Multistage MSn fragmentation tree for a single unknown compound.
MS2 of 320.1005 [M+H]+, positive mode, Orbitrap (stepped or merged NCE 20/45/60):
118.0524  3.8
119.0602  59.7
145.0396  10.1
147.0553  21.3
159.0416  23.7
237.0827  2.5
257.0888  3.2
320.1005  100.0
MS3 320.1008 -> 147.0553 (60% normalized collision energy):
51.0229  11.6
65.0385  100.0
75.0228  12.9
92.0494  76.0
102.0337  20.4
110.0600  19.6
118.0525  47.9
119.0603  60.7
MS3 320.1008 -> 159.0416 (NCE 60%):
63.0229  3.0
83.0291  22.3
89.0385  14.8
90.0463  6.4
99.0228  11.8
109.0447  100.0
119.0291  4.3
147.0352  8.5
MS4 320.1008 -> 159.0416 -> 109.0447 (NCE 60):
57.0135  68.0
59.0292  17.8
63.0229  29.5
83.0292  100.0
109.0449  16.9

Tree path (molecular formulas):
C16H13F3N3O+ -(C8H6F3N)-> C8H7N2O+
C16H13F3N3O+ -(C8H7N3O)-> C8H6F3+ -(CF2)-> C7H6F+
Molecular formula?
C16H12F3N3O
Proposed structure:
O=C(NCc1cccc(C(F)(F)F)c1)c1c[nH]c2ncccc12
Exam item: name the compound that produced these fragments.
N-{[3-(TRIFLUOROMETHYL)PHENYL]METHYL}-1H-PYRROLO[2,3-B]PYRIDINE-3-CARBOXAMIDE
